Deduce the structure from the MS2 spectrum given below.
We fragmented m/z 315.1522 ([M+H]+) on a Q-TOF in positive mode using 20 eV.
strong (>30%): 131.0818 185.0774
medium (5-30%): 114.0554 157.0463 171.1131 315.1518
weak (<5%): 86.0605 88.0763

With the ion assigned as [M+H]+, the free molecule has mass 315.1522 - 1.0073 = 314.1449.
38 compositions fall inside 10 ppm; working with C15H20F2N2O3 (+2.3 ppm; RDBE 6).
Fragment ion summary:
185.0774 C10H11F2O+, loss of C5H10N2O2
171.1131 C8H15N2O2+, loss of C7H6F2O
157.0463 C8H7F2O+, loss of C7H14N2O2
131.0818 C5H11N2O2+, loss of C10H10F2O
114.0554 C5H8NO2+, loss of C10H13F2NO
Fragment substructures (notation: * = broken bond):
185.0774 *C(CC)c1ccc(OC(F)F)cc1
171.1131 *C(CC)NC(=O)N1CCCCO1
157.0463 *C(*)c1ccc(OC(F)F)cc1
131.0818 *NC(=O)N1CCCCO1
With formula C15H20F2N2O3, the structure that explains the spectrum is C(F)(F)Oc1ccc(C(CC)NC(=O)N2CCCCO2)cc1.
